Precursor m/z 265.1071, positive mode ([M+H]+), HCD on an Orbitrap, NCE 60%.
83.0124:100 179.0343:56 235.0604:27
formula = C14H16O5
precursor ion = C14H17O5+
fragments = 235.0604 C12H11O5+
class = Phenylpropanoids and polyketides / Coumarins and derivatives
smiles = COc1cc(C)c2c(OC)c(C)c(=O)oc2c1OC
name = 4,7,8-trimethoxy-3,5-dimethylchromen-2-one
reported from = Leucas inflata, Juniperus sabina
